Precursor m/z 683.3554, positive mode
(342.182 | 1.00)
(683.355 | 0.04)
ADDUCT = [2M+H]+
FORMULA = C19H23N3O3
INSTRUMENT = Bruker timsTOF Pro 2
COLLISION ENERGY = 20 eV
CCS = 253.0
